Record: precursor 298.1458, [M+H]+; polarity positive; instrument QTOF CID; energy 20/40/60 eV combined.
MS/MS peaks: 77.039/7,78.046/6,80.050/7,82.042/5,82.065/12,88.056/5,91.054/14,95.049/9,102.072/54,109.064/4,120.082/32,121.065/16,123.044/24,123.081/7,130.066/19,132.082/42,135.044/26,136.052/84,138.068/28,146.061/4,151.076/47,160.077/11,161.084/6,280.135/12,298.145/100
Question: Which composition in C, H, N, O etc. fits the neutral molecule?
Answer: C15H20FNO4
Question: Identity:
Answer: 1-[(2S,4S)-4-fluoro-2-(hydroxymethyl)pyrrolidin-1-yl]-2-(2-methoxy-4-methylphenoxy)ethan-1-one
Question: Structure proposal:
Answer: COc1cc(C)ccc1OCC(=O)N1CC(F)CC1CO
